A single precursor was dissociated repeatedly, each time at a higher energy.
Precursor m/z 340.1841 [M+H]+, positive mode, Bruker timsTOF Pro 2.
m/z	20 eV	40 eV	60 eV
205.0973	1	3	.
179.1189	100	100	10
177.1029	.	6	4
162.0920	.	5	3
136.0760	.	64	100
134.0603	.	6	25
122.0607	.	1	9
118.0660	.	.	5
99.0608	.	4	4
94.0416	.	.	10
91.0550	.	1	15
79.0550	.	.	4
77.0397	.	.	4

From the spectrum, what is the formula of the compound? C17H23F2N3O2
Q: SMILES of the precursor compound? O=C(NC1CCCC(F)(F)C1)N1CCN(c2cccc(O)c2)CC1
What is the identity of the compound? N-(3,3-difluorocyclohexyl)-4-(3-hydroxyphenyl)piperazine-1-carboxamide
